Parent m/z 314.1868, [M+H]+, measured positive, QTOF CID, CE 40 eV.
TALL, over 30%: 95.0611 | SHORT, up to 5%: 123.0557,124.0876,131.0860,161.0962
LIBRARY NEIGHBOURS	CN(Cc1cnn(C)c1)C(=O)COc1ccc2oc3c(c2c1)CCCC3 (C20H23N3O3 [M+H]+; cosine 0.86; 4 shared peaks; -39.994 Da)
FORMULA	C18H23N3O2
FRAGMENTS	124.0876 C6H10N3+, 123.0557 C6H7N2O+, 95.0611 C5H7N2+
RDBE	9
SMILES	Cn1ccnc1CN(C)C(=O)COc1ccc2c(c1)CCCC2
